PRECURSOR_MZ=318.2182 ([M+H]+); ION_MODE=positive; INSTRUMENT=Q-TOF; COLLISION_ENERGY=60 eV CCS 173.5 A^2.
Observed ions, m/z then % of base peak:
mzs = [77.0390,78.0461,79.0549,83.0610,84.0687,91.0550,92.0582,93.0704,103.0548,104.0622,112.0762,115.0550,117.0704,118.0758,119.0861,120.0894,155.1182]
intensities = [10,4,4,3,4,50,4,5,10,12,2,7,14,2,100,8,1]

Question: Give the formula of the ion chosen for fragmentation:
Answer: C18H28N3O2+
Question: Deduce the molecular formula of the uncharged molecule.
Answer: C18H27N3O2
Question: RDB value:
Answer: 7
Question: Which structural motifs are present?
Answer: amide, tertiary amine, benzene ring, piperazine
Question: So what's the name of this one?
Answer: 3-{4-[(2,5-dimethylphenyl)methyl]piperazin-1-yl}oxolane-3-carboxamide
Question: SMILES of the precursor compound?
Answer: Cc1ccc(C)c(CN2CCN(C3(C(N)=O)CCOC3)CC2)c1
